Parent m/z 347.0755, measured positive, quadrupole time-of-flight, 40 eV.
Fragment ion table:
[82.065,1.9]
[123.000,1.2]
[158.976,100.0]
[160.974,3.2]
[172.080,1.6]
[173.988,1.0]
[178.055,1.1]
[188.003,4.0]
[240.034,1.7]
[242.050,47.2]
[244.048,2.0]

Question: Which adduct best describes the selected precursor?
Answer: [M+H]+
Question: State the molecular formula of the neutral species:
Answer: C15H20Cl2N2OS
Question: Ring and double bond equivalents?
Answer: 6
Question: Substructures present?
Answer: amide; tertiary amine; thioether; benzene ring; piperidine; aryl chloride
Question: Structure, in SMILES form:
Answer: CSCC(=O)NC1CCN(Cc2cc(Cl)cc(Cl)c2)CC1
